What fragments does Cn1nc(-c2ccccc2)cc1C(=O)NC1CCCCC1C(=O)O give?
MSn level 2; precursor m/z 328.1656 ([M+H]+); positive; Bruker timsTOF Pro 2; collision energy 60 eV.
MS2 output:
|m/e|rel. int.|label|
|---:|---:|---:|
|69.993|0.29||
|77.040|0.42|C6H5+|
|81.071|0.30|C6H9+|
|91.055|0.77|C7H7+|
|116.050|1.00||
|117.058|0.72||
|118.065|0.46||
|132.081|0.19||
|157.077|0.42|C10H9N2+|
|159.092|0.87|C10H11N2+|
|185.072|0.70|C11H9N2O+|
|228.078|0.19|C12H10N3O2+|
